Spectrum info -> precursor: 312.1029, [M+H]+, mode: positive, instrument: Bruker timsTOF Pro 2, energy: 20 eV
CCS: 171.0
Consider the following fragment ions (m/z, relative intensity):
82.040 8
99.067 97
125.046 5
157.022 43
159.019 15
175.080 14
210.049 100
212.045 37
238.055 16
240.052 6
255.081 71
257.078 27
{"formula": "C13H15ClFN5O", "name": "1-({1-[1-(3-chloro-2-fluorophenyl)ethyl]-1H-1,2,3-triazol-4-yl}methyl)-3-methylurea", "smiles": "CNC(=O)NCc1cn(C(C)c2cccc(Cl)c2F)nn1"}
